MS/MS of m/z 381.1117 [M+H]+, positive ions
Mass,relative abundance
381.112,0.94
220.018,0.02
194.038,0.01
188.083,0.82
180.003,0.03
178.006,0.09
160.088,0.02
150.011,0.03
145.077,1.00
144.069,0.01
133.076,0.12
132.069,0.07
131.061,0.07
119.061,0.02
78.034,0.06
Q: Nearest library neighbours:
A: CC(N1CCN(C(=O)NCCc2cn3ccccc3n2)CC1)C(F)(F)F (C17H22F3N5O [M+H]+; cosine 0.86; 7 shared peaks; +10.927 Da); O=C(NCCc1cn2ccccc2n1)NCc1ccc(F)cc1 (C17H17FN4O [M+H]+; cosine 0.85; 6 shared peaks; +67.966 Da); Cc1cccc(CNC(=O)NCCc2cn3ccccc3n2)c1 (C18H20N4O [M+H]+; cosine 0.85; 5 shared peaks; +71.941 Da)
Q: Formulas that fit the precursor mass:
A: C13H16F4N6OS (+0.5 ppm), C20H17ClN4O2 (+1.1 ppm), C18H16N6O2S (-2.9 ppm), C9H23F2N6O2PS2 (+3.9 ppm); 159 CHNOPSFCl formulas within 10 ppm
Q: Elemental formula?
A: C20H17ClN4O2
Q: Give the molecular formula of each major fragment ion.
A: 188.083 C10H10N3O+, 145.077 C9H9N2+, 133.076 C8H9N2+
Q: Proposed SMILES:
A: Cc1nc2ccccn2c1CNC(=O)c1c(-c2ccccc2Cl)noc1C
Q: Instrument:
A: Bruker timsTOF Pro 2
Q: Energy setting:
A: stepped 20/40/60 eV
Q: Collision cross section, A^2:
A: 183.7
